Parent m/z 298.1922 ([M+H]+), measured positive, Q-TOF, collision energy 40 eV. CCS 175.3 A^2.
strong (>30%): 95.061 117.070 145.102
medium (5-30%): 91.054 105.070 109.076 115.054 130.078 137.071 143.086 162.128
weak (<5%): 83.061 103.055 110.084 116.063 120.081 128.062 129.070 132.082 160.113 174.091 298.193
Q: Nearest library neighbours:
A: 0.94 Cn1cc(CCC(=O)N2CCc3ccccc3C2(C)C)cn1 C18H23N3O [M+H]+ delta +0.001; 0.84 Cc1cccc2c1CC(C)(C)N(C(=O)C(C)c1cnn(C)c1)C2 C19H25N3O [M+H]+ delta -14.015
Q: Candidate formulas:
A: C18H23N3O (+2.7 ppm), C8H24FN9S (-3.4 ppm), C17H28ClNO (-3.4 ppm), C13H29FNO3P (-6.7 ppm); 14 CHNOPSFCl formulas within 10 ppm
Q: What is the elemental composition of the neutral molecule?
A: C18H23N3O
Q: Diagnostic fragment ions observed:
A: 91.054 = benzyl/tropylium
Q: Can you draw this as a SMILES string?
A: CCC1c2ccccc2CCN1C(=O)CCc1cnn(C)c1
